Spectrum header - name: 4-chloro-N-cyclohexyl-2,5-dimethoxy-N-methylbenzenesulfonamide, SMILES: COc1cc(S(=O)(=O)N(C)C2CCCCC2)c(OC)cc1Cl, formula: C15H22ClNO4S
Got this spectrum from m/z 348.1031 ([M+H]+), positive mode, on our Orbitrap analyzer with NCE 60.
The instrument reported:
idx  m/z  relative abundance [%]  label
1  55.054  20  C4H7+
2  65.038  12  C5H5+
3  79.054  12  C6H7+
4  95.049  45
5  108.057  100
6  113.015  23  C6H6Cl+
7  124.052  25
8  125.986  31
9  128.002  19
10  129.010  14  C6H6ClO+
11  139.005  22
12  143.025  57  C7H8ClO+
13  159.020  48  C7H8ClO2+
14  169.016  46
15  187.015  16
